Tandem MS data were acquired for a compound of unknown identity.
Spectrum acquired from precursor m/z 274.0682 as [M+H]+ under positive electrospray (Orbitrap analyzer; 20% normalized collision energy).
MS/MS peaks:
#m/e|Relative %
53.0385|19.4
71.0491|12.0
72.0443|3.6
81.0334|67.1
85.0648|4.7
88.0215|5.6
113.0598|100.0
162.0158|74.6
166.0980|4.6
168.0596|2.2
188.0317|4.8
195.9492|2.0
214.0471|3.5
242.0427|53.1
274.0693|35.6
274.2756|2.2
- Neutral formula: C10H15N3O2S2
- Predicted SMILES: COC(=O)C(Sc1nnc(N(C)C)s1)C1CC1
